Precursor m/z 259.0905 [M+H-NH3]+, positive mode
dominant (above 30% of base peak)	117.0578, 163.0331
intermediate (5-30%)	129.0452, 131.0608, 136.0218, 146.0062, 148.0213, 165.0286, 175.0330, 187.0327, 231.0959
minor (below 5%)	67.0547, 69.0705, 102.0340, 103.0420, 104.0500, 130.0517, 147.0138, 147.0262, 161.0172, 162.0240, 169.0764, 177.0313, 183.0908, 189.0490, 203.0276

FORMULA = C14H17N3OS
SMILES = CCCCC(Sc1nncc2ccccc12)C(N)=O
NAME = 2-(phthalazin-1-ylsulfanyl)hexanamide
INSTRUMENT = Bruker timsTOF Pro 2
COLLISION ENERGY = 40 eV
CCS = 154.9
